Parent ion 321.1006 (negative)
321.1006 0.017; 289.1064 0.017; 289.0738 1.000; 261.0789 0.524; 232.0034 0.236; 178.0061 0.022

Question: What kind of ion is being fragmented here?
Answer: [M-H]-
Question: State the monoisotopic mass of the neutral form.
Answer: 322.1084
Question: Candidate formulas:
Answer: C14H15FN4O4 (+0.4 ppm), C14H21ClF2N2S (-1.0 ppm), C16H19ClN2O3 (-1.7 ppm), C8H21Cl2FN6O2 (-2.6 ppm), C15H16F2N4S (+4.7 ppm); 31 CHNOPSFCl formulas within 5 ppm
Question: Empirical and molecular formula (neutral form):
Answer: C16H19ClN2O3
Question: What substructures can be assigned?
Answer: ester; methoxy; benzene ring; pyridine; aryl chloride
Question: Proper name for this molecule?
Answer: METHYL 8-CHLORO-4-[(3-METHYLBUTYL)AMINO]-2-OXO-1,2-DIHYDROQUINOLINE-3-CARBOXYLATE
Question: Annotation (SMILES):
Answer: N(CCC(C)C)c1c(C(=O)OC)c(=O)[nH]c2c(Cl)cccc12
Question: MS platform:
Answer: Orbitrap ID-X
Question: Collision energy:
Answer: NCE 30%
